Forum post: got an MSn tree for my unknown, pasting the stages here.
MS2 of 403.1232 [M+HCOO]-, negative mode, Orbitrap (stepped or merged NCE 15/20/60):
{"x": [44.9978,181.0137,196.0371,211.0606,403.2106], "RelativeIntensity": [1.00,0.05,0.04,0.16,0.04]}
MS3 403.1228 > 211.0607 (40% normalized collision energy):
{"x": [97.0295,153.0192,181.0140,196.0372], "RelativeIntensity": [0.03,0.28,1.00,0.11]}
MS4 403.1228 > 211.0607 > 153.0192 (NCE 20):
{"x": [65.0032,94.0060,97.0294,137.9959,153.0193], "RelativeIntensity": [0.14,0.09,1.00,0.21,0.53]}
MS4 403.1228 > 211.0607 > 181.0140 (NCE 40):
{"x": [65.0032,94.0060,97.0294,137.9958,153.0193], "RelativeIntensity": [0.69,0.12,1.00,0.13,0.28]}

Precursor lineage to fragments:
C17H23O11- -(C7H12O6)-> C10H11O5- -(C3H6O)-> C7H5O4-
C17H23O11- -(C7H12O6)-> C10H11O5- -(C2H6)-> C8H5O5-
{"formula": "C16H22O9", "smiles": "COC(=O)c1cc(OC)c(OC2OC(C)C(O)C(O)C2O)c(OC)c1", "name": "3,5-Dimethoxy-4-[(alpha-L-rhamnopyranosyl)oxy]benzoic acid methyl ester", "reported_from": "Fagraea gracilipes"}
